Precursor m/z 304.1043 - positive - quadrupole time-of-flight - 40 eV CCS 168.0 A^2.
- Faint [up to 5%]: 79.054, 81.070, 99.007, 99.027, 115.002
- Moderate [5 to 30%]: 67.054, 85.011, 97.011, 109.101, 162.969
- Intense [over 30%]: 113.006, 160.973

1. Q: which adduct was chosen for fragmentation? [M+H]+
2. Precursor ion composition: C13H22NO3S2+
3. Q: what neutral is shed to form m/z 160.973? C8H17NO
4. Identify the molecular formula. C13H21NO3S2
5. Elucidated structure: Cc1ccc(S(=O)(=O)NCC2(CO)CCCCC2)s1
